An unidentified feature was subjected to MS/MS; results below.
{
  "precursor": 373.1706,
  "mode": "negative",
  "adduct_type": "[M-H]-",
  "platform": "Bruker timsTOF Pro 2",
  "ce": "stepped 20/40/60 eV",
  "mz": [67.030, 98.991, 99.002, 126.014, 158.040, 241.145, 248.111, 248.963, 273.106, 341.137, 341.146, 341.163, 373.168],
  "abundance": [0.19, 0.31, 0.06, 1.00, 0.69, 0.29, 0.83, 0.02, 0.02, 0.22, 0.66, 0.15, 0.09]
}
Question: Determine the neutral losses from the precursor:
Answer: CH4O (methanol) to 341.146
Question: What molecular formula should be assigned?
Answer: C19H26N4O2S
Question: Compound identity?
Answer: 2-{[4-(2-methoxyethyl)-4H-1,2,4-triazol-3-yl]sulfanyl}-N-[1-(5,6,7,8-tetrahydronaphthalen-2-yl)ethyl]acetamide
Question: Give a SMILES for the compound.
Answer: COCCn1cnnc1SCC(=O)NC(C)c1ccc2c(c1)CCCC2
